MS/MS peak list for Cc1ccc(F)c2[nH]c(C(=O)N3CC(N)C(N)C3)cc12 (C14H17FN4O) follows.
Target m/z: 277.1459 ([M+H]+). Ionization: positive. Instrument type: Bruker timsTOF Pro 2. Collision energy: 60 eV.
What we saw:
- 121.045(100)
- 68.050(37) (C4H6N+)
- 148.056(28) (C9H7FN+)
- 135.049(11) (C8H6FN+)
- 101.039(10)
- 176.052(7) (C10H7FNO+)
- 176.048(6)
- 148.051(5)
- 95.030(4)
- 176.071(2)
- 78.035(2)
- 123.060(2)
- 109.078(2)
